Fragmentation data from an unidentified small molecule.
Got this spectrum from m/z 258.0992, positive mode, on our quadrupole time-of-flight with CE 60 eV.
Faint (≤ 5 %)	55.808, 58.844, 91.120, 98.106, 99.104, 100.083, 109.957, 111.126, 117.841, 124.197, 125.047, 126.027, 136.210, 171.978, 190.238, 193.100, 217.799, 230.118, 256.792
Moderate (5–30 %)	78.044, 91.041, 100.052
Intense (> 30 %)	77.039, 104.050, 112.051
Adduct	[M+H]+
Formula	C12H11N5O2
Smiles	Cn1cnn(Cc2nc(-c3ccccc3)no2)c1=O
Name	4-methyl-1-[(3-phenyl-1,2,4-oxadiazol-5-yl)methyl]-4,5-dihydro-1H-1,2,4-triazol-5-one
